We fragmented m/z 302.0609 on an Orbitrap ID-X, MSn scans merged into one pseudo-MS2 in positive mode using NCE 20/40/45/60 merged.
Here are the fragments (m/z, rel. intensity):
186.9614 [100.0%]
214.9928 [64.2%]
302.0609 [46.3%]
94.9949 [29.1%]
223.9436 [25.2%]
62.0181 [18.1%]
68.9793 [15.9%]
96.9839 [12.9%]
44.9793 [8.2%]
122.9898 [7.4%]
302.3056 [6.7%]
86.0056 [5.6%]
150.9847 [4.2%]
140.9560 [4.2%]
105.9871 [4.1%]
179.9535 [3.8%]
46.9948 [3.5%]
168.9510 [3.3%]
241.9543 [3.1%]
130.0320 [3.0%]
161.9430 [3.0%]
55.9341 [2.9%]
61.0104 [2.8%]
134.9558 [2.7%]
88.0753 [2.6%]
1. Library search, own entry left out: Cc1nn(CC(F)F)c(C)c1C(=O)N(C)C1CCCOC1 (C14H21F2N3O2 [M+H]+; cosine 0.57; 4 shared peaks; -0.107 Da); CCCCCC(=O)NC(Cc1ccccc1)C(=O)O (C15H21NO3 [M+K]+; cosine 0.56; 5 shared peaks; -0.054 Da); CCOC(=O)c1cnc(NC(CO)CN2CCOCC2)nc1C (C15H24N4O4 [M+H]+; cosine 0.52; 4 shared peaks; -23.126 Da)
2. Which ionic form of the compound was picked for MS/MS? [M+H]+
3. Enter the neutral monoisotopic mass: 301.0539
4. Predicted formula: C13H16ClNO3S
5. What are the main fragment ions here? 214.9928 C9H8ClO2S+; 186.9614 C7H4ClO2S+; 150.9847 C7H3O2S+; 96.9839 C5H2Cl+; 94.9949 C5H3S+; 86.0056 C3H4NS+; 68.9793 C3HS+; 44.9793 CHS+
6. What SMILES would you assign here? c1c(C(=S)N2CCOCC2)cc(OCC)c(O)c1Cl
